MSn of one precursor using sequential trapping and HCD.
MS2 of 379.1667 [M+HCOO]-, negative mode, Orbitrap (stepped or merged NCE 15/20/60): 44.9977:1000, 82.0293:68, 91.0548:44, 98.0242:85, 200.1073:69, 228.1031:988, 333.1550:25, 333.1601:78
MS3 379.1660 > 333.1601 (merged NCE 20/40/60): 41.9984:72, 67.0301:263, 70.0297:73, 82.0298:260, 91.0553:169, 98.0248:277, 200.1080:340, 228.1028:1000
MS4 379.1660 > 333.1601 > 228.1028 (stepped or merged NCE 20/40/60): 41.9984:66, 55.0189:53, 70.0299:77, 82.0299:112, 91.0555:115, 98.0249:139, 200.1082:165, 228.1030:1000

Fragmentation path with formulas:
C22H23N2O4- -(CH2O2)-> C21H21N2O2- -(C7H7N)-> C14H14NO2-
- Molecular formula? C21H22N2O2
- Resolved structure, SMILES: O=C(NCC1CC1c1ccccc1)C1CC(=O)N(c2ccccc2)C1
